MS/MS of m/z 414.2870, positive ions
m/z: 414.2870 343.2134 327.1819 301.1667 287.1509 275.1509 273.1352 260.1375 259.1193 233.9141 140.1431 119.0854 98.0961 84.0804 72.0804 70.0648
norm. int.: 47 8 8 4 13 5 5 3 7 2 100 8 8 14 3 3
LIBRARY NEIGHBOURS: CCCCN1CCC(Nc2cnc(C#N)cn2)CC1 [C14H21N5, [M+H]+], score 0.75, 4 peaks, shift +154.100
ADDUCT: [M+H]+
CANDIDATE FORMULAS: C23H35N5O2 (+1.6 ppm), C21H40N3O3P (-2.4 ppm), C23H43NOS2 (+2.7 ppm), C17H37F2N5O4 (-4.0 ppm), C15H40ClN9S (-4.5 ppm); 17 CHNOPSFCl formulas within 5 ppm
FORMULA: C23H35N5O2
NEUTRAL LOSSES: C4H9N (pyrrolidine) to 343.2134
GROUPS: methoxy, tertiary amine, benzene ring, pyrrolidine, pyrimidine
SMILES: COc1cc2nc(N3CCCC3)nc(NCCCCCN3CCCC3)c2cc1OC
INSTRUMENT: Orbitrap ID-X
COLLISION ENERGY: stepped or merged NCE 20/60
